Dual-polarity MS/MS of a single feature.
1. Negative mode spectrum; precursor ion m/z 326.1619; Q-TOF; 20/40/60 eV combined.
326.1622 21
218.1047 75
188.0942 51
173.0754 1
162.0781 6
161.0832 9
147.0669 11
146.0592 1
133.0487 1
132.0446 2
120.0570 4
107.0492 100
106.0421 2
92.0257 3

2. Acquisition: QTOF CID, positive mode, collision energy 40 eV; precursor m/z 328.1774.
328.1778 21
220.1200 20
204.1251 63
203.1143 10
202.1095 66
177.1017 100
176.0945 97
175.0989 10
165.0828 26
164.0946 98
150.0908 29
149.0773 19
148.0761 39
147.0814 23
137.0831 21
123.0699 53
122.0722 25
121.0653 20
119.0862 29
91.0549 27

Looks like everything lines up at 327.1692 from 326.1619 as [M-H]-; 327.1701 from 328.1774 as [M+H]+ neutral.
Formula	C17H21N5O2
Fragments	from the [M+H]+ precursor, 204.1251 C10H14N5+; 202.1095 C10H12N5+; 176.0945 C8H10N5+; 164.0946 C7H10N5+; 148.0761 C9H10NO+
Name	1-({5-ethyl-[1,2,4]triazolo[1,5-a]pyrimidin-7-yl}amino)-3-(3-methylphenoxy)propan-2-ol
Smiles	CCc1cc(NCC(O)COc2cccc(C)c2)n2ncnc2n1
